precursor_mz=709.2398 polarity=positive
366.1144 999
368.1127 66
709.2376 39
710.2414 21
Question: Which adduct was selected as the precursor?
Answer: [2M+Na]+
Question: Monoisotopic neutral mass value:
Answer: 343.1242
Question: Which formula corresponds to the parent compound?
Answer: C19H21NO3S
Question: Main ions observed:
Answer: 366.1144 C19H21NNaO3S+
Question: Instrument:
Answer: Bruker timsTOF Pro 2
Question: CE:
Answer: 20 eV
Question: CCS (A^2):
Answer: 261.1
